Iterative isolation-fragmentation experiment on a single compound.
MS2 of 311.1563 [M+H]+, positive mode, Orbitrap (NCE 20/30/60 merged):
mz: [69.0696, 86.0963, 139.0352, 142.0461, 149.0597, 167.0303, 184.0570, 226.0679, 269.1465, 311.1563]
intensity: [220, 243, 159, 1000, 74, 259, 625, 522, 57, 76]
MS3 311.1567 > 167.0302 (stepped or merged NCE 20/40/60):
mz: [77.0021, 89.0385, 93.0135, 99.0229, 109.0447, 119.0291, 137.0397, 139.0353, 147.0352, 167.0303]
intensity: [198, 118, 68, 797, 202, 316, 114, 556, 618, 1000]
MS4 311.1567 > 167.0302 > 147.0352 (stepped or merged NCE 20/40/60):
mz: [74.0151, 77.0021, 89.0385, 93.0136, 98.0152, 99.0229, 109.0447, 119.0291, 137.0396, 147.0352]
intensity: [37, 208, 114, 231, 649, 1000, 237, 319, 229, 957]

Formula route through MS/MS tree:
C16H21F2N2O2+ -(C7H16N2O)-> C9H5F2O+
1. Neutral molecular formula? C16H20F2N2O2
2. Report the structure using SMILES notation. C(=O)(CC(NC(C)=O)c1c(F)cccc1F)NC1CCCC1
